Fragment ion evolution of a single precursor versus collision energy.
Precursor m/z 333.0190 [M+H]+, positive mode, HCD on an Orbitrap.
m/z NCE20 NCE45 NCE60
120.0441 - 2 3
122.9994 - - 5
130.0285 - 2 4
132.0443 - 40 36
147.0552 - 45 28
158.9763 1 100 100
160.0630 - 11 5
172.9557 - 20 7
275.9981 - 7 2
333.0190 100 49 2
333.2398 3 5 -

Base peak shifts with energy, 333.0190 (C16H11Cl2N2O2+) first, then 158.9763 (C7H5Cl2+) at the top of the ramp.
Formula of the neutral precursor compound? C16H10Cl2N2O2
What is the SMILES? c1c(C(=O)Cn2cnc3ccccc3c2=O)ccc(Cl)c1Cl
